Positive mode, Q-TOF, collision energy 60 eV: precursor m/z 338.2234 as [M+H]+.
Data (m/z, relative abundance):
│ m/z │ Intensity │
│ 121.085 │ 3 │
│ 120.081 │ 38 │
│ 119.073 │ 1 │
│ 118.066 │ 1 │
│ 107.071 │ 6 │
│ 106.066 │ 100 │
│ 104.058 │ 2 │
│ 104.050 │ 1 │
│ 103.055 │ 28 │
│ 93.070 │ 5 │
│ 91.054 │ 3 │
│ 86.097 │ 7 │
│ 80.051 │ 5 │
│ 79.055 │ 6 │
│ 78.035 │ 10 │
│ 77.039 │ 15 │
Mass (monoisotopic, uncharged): 337.2154. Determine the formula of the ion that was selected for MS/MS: C21H28N3O+. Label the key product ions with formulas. 120.081 C8H10N+; 106.066 C7H8N+; 103.055 C8H7+. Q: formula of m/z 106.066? C7H8N+. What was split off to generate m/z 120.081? C13H18N2O. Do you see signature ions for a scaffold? 120.081 = phenylalanine immonium, 91.054 = benzyl/tropylium, 77.039 = phenyl. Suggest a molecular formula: C21H27N3O. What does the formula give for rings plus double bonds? 10. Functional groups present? amide, secondary amine, benzene ring, pyridine, piperidine. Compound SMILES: CC(NC(Cc1ccccc1)C(=O)N1CCCCC1)c1ccncc1.
